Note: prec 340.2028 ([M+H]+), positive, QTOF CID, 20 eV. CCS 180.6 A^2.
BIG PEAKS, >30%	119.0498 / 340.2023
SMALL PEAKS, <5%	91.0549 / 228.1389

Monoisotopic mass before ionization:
339.1947
Which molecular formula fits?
C20H25N3O2
Main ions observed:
119.0498 C8H7O+, 91.0549 C7H7+
SMILES:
Cc1ccccc1C(=O)N1CC2CCCC2(c2nc(C(C)C)no2)C1
Name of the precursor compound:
5-[(3aS,6aS)-2-(2-methylbenzoyl)-octahydrocyclopenta[c]pyrrol-3a-yl]-3-(propan-2-yl)-1,2,4-oxadiazole
